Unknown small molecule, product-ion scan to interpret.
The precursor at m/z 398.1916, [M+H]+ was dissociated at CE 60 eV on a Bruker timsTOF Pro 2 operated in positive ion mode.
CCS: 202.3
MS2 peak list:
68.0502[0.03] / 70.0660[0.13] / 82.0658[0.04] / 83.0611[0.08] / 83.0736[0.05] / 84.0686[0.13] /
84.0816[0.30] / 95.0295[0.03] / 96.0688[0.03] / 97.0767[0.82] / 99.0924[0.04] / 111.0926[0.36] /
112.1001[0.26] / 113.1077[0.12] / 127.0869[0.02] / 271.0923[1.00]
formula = C19H28FN3O3S
smiles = CC(C(=O)NC1CCCCC1)N1CCN(S(=O)(=O)c2cccc(F)c2)CC1
